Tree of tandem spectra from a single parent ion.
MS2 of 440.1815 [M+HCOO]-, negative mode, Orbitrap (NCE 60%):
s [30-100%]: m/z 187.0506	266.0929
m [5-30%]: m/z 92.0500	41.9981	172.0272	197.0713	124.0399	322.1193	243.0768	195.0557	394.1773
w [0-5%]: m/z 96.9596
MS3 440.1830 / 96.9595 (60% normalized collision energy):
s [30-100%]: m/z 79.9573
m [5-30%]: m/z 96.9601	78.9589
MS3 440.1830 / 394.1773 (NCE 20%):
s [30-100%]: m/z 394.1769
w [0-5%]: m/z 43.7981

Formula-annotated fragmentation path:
C23H26N3O6-, minus CH2O2 gives C22H24N3O4-
Formula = C22H25N3O4
Smiles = CCOC1CC(NC(=O)c2cccc(NC(=O)c3cccnc3)c2)C12CCCO2
